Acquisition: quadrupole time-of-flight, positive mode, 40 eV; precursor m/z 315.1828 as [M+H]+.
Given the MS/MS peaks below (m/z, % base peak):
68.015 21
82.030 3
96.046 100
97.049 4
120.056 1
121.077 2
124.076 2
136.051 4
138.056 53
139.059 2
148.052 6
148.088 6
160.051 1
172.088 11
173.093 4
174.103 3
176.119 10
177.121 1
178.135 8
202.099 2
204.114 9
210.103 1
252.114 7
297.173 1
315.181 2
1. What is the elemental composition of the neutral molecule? C17H22N4O2
2. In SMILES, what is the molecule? c1(N2CCCCC2)ncccc1NC(=O)c1c(CC)noc1C
